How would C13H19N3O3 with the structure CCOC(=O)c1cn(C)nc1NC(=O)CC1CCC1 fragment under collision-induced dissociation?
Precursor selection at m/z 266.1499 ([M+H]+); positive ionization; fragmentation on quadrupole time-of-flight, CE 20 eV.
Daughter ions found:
```
97.0651 <3%> "C6H9O+"
124.0509 <95%> "C5H6N3O+"
142.0615 <4%> "C5H8N3O2+"
170.0928 <100%> "C7H12N3O2+"
220.1089 <61%> "C11H14N3O2+"
266.1506 <5%> "C13H20N3O3+"
```
